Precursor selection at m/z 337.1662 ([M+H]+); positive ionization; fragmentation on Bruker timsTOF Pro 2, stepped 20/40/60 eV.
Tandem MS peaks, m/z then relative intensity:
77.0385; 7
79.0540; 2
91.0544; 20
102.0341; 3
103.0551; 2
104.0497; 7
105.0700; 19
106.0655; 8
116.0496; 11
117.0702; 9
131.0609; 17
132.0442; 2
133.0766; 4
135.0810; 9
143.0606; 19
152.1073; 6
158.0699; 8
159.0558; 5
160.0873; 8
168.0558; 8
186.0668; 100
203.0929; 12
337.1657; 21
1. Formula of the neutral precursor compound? C19H20N4O2
2. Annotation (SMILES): O=C(Nc1cnn(-c2ccccc2)c1)NC(CCO)c1ccccc1
